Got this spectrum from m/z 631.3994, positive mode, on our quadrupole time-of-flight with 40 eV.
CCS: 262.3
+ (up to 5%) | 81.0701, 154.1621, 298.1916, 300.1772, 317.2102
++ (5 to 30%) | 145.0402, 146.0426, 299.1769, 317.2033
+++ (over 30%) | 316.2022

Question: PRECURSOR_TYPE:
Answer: [2M+H]+
Question: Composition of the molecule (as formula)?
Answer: C18H25N3O2
Question: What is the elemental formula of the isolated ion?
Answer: C36H51N6O4+
Question: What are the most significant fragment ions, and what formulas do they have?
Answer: 316.2022 C18H26N3O2+; 299.1769 C18H23N2O2+; 145.0402 C8H5N2O+
Question: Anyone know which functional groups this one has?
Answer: amide; alcohol; benzene ring; imidazole
Question: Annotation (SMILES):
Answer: O=C(NCC(CO)CC1CCCCC1)c1ccc2[nH]cnc2c1
